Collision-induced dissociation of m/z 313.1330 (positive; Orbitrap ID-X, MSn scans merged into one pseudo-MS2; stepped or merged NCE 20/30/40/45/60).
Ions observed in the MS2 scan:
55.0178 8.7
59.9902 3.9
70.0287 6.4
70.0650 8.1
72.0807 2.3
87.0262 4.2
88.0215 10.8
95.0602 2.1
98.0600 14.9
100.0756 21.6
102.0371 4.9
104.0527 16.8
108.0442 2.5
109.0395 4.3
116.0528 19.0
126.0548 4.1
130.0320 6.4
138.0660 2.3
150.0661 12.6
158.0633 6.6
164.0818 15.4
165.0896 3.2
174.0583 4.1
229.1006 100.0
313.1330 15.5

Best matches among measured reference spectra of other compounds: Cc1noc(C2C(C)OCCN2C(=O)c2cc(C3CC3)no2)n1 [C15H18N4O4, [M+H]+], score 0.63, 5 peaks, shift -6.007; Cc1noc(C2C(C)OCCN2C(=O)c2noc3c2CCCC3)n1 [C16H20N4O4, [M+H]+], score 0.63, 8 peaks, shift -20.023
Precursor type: [M+H]+
What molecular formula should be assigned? C13H20N4O3S
What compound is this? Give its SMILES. N1(Cc2nnc(C)o2)CCOC(C(=O)N2CCSCC2)C1
